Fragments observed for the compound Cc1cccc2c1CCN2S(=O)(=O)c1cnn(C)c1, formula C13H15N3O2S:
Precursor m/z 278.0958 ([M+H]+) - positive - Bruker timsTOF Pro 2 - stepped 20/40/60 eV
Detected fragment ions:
MAJOR (over 30%): 278.097 [C13H16N3O2S+] 147.023 133.089 [C9H11N+] 132.082 [C9H10N+]
MODERATE (5 to 30%): 118.066 [C8H8N+] 117.058 [C8H7N+] 83.062 [C4H7N2+] 82.054 [C4H6N2+]
